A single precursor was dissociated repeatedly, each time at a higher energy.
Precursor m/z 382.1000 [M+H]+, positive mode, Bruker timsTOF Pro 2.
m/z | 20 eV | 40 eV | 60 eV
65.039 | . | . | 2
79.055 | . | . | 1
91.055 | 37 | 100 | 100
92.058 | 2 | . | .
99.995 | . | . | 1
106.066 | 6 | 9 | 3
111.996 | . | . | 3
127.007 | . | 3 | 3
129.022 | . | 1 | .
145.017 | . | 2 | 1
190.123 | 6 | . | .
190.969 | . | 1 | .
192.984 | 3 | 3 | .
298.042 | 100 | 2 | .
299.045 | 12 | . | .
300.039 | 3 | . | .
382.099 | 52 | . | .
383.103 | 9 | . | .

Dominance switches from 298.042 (C12H13ClN3O2S+) to 91.055 (C7H7+) across the collision energy range.
Suggest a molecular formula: C17H20ClN3O3S. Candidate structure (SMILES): Nc1ncc(Cl)cc1S(=O)(=O)N(Cc1ccccc1)C(CO)C1CC1. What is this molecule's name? 2-amino-N-benzyl-5-chloro-N-(1-cyclopropyl-2-hydroxyethyl)pyridine-3-sulfonamide.
